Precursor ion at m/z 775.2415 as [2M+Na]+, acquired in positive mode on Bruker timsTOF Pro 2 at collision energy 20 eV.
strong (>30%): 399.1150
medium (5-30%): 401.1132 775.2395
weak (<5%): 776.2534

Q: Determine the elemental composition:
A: C19H21FN2O3S
